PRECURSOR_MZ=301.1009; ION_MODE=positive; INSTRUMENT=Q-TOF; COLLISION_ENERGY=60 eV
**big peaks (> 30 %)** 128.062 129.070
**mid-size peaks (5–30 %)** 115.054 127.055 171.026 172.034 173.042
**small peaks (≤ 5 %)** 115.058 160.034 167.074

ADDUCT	[M+H]+
FORMULA	C16H16N2O2S
NAME	1-[2-(naphthalen-2-ylsulfanyl)acetyl]-3-(prop-2-en-1-yl)urea
SMILES	C=CCNC(=O)NC(=O)CSc1ccc2ccccc2c1
